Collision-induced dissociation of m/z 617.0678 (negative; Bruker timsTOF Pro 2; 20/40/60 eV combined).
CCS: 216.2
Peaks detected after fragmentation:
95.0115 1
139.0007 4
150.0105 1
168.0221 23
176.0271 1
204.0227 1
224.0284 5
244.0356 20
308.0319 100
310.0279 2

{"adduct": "[2M-H]-", "neutral_mass": "309.0380", "formula": "C12H11ClF3NO3", "smiles": "Cc1ccc(C(=O)NC(CC(=O)O)C(F)(F)F)cc1Cl"}
